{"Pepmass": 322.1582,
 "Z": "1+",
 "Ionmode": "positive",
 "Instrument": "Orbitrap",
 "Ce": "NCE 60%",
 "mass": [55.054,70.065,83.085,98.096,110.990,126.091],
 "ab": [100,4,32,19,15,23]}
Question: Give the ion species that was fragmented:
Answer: [M+H]+
Question: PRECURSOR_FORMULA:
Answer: C16H24N3O2S+
Question: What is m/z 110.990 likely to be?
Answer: C5H3OS+
Question: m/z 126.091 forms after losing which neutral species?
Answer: C9H12N2OS
Question: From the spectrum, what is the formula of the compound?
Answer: C16H23N3O2S
Question: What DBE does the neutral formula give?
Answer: 7
Question: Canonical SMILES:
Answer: c1csc(C(=O)N2CCN(C(=O)N3CCCCCC3)CC2)c1
